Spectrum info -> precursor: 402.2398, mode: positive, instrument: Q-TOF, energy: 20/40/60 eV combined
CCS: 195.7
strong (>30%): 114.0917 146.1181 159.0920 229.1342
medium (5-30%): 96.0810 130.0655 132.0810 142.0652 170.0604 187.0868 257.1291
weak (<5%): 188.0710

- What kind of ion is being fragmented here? [M+H]+
- Anyone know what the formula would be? C22H31N3O4
- Write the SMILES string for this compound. COC1(CO)CCN(C(=O)C(Cc2c[nH]c3ccccc23)NC(=O)C(C)C)CC1
